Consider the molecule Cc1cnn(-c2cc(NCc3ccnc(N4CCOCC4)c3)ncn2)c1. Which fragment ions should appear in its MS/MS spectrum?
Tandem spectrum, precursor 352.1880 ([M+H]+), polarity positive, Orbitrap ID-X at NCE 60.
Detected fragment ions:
tall | 178.110 [C10H14N2O+] 177.102 [C10H13N2O+] 134.084 [C8H10N2+] 133.076 [C8H9N2+] 132.068 [C8H8N2+] 121.076 [C7H9N2+]
medium | 120.068 [C7H8N2+] 106.065
